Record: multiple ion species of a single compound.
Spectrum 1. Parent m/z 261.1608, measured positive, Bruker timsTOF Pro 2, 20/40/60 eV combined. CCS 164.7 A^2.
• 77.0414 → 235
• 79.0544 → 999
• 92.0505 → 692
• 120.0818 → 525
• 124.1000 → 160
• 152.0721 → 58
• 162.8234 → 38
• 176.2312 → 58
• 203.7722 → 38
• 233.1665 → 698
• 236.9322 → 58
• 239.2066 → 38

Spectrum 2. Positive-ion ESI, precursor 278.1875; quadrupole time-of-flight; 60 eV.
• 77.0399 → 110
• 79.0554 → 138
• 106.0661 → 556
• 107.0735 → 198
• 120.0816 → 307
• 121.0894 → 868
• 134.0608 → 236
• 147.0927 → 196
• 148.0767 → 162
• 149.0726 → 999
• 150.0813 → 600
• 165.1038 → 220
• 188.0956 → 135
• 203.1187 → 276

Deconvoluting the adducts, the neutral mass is 277.1801 from 261.1608 as [M+H-NH3]+; 277.1802 from 278.1875 as [M+H]+.
{"formula": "C15H23N3O2", "fragments": "from the [M+H]+ precursor, 150.0813 C8H10N2O+; 149.0726 C8H9N2O+; 121.0894 C8H11N+; 120.0816 C8H10N+; 106.0661 C7H8N+", "smiles": "CC(C)c1ccc(C(=O)NC(C(N)=O)C(C)(C)C)cn1"}
